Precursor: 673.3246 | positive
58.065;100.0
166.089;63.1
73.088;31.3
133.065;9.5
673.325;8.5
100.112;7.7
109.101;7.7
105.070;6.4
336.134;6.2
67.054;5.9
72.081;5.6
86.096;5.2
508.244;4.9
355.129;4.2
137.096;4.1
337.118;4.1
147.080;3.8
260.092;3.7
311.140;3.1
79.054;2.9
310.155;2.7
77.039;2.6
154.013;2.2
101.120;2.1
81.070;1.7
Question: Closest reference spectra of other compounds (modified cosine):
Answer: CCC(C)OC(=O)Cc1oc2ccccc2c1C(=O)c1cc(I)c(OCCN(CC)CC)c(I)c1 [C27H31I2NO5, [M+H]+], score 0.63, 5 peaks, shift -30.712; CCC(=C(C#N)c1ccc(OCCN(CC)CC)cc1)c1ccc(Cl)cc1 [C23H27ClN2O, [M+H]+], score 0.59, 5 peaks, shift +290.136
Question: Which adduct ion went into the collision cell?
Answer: [M+H-H2O]+
Question: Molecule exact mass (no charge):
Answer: 690.3299
Question: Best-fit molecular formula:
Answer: C34H50N4O9S
Question: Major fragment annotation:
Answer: 166.089 C6H16NO2S+, 100.112 C6H14N+, 73.088 C4H11N+, 67.054 C5H7+, 58.065 C3H8N+
Question: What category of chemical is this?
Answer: Macrolide lactams
Question: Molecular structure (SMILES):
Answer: CCN(CC)CCS(=O)(=O)C1CCN2C(=O)c3coc(n3)CC(=O)CC(O)C=C(C)C=CCNC(=O)C=CC(C)C(C(C)C)OC(=O)C12
Question: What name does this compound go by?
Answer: Dalfopristin
Question: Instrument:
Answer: Orbitrap ID-X, MSn scans merged into one pseudo-MS2
Question: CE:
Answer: merged NCE 20/30/40/60
